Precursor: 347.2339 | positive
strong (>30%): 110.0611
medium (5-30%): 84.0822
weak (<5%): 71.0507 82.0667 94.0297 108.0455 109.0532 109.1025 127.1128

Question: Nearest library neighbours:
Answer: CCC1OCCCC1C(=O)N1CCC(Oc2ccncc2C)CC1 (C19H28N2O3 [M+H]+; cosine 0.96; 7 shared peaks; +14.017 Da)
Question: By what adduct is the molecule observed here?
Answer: [M+H]+
Question: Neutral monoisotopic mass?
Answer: 346.2256
Question: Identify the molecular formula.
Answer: C20H30N2O3
Question: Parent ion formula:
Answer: C20H31N2O3+
Question: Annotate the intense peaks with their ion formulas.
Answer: 127.1128 C8H15O+; 110.0611 C6H8NO+; 84.0822 C5H10N+
Question: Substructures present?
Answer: amide; pyridine; piperidine
Question: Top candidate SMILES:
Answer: Cc1cnccc1OC1CCN(C(=O)C2CCCOC2C(C)C)CC1
Question: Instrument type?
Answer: Bruker timsTOF Pro 2
Question: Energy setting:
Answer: 60 eV
Question: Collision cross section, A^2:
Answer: 197.7
